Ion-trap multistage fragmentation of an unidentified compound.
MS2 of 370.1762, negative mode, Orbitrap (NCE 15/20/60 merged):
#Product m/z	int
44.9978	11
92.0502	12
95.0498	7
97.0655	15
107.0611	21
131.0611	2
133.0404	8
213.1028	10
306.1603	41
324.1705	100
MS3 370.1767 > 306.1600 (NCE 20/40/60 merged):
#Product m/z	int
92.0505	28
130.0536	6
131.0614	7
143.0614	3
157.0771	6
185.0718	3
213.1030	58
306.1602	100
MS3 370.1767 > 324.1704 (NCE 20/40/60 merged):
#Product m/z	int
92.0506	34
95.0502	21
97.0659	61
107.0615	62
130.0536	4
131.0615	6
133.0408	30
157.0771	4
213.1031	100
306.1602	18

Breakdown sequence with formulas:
C20H24N3O4- -(CH4O3)-> C19H20N3O-
C20H24N3O4- -(CH2O2)-> C19H22N3O2-
Adduct	[M+HCOO]-
Formula	C19H23N3O2
Class	Benzenoids > Benzene and substituted derivatives > Anilides
Smiles	Nc1ccccc1NC(=O)CCCCCC(=O)Nc1ccccc1
